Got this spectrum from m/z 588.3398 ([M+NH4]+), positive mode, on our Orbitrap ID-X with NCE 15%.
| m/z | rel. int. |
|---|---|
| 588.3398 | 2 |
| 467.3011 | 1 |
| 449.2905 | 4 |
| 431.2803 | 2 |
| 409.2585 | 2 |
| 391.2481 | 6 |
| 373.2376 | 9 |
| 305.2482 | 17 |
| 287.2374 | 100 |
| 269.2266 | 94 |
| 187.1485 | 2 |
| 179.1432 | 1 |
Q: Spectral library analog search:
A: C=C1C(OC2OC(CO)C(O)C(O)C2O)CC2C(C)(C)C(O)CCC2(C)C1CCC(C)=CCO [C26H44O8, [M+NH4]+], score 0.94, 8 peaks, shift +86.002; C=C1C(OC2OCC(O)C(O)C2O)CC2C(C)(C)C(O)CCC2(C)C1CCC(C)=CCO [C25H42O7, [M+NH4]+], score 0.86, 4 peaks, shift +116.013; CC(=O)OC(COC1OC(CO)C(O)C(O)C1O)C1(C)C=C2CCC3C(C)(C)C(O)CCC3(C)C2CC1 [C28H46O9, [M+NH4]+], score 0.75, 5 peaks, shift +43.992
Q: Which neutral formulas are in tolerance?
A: C24H44ClN10O2P (-2.6 ppm), C25H51ClN4O4S2 (+3.4 ppm), C29H46O11 (+3.4 ppm), C21H47ClF3N6O4P (+4.0 ppm), C24H47ClN4O9 (+4.9 ppm); 153 CHNOPSFCl formulas within 5 ppm
Q: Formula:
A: C29H46O11
Q: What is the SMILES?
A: C=C1C(OC2OC(CO)C(O)C(O)C2O)CC2C(C)(C)C(O)CCC2(C)C1CCC(C)=CCOC(=O)CC(=O)O
